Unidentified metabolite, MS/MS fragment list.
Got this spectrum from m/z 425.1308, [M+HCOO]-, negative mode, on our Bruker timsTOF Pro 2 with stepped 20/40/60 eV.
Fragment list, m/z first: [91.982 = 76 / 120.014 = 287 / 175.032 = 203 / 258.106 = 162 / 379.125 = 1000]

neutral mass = 380.1318
precursor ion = C18H22FN4O5S-
fragments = 379.125 C17H20FN4O3S-, 258.106 C14H13FN3O-, 175.032 C9H4FN2O-, 120.014 C3H6NO2S-, 91.982 CH2NO2S-
neutral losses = CH2O2 (formic acid from the adduct) to 379.125
formula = C17H21FN4O3S
rdbe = 9
groups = nitrile; sulfonamide; urea; benzene ring; piperidine; aryl fluoride
smiles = C1CCC(N2CCCS2(=O)=O)CN1C(=O)NCc1ccc(C#N)c(F)c1
